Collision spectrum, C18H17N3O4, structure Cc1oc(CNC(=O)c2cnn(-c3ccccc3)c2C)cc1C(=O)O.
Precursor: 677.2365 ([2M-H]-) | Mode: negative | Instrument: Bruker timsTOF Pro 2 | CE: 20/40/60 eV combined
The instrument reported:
+++ 30-100% | 338.1143 [C18H16N3O4-]
++ 5-30% | 136.0399 [C7H6NO2-] 157.0771 [C10H9N2-] 201.0669 [C11H9N2O2-] 294.1244 [C17H16N3O2-]
+ 0-5% | 110.0611 [C6H8NO-] 200.0825 [C11H10N3O-]
